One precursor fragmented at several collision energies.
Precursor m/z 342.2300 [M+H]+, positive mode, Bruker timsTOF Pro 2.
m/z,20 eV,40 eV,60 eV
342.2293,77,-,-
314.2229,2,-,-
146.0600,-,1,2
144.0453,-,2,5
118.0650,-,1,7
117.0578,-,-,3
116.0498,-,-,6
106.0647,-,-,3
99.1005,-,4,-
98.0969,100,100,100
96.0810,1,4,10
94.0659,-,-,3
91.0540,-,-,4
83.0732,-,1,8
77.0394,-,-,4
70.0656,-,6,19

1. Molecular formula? C19H27N5O
2. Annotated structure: CC(C)CN(C(=O)c1cn(-c2ccccc2)nn1)C1CCN(C)CC1
